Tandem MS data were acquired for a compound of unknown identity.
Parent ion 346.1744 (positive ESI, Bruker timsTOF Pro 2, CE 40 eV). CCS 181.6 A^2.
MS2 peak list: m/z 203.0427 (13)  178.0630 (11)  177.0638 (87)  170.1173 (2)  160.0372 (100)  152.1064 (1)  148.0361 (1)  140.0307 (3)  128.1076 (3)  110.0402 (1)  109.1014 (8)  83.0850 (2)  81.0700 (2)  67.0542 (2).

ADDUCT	[M+H]+
NEUTRAL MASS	345.1664
PRECURSOR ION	C16H23F3N3O2+
FRAGMENTS	203.0427 C8H6F3N2O+, 177.0638 C7H8F3N2+, 160.0372 C7H5F3N+, 109.1014 C8H13+
FORMULA	C16H22F3N3O2
RDBE	6
GROUPS	urea, pyridine, trifluoromethyl
SMILES	CC1(C)CC(CNC(=O)NCc2cccc(C(F)(F)F)n2)CCO1
